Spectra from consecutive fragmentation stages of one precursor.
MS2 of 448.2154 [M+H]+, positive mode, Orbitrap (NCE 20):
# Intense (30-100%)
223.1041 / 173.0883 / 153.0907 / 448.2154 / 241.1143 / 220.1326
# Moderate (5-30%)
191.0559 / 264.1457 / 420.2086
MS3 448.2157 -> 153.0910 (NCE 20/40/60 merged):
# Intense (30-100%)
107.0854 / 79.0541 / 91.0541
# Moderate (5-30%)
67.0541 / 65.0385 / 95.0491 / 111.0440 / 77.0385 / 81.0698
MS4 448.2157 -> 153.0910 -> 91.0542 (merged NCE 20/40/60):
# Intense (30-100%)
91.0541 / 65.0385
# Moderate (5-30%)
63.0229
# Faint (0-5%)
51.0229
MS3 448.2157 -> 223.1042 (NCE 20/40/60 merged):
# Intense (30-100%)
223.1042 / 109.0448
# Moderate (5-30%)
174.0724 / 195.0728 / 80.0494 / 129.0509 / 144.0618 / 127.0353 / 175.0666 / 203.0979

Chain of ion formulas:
C22H28F2N5O3+ -(C13H15F2N5O)-> C9H13O2+ -(C2H6O2)-> C7H7+
Candidate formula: C22H27F2N5O3. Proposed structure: CC(F)(F)c1ccc(Cn2cc(CCNC(=O)C34CCC(C(=O)O)(CC3)CC4)nn2)nc1.
